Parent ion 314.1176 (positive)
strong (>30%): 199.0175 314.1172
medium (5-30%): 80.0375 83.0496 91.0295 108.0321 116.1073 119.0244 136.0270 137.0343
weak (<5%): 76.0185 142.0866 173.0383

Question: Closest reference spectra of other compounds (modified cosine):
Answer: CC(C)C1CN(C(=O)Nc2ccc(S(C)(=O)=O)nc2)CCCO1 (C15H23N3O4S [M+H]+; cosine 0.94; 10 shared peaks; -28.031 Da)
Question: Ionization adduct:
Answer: [M+H]+
Question: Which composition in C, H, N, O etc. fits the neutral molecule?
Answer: C13H19N3O4S
Question: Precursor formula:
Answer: C13H20N3O4S+
Question: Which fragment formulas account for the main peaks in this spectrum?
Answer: 199.0175 C7H7N2O3S+, 119.0244 C6H3N2O+, 116.1073 C6H14NO+, 108.0321 C5H4N2O+, 83.0496 C5H7O+
Question: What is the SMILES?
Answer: CN(CC1CCOC1)C(=O)Nc1ccc(S(C)(=O)=O)nc1
Question: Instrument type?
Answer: Bruker timsTOF Pro 2
Question: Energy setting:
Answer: stepped 20/40/60 eV
Question: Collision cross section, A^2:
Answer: 173.6
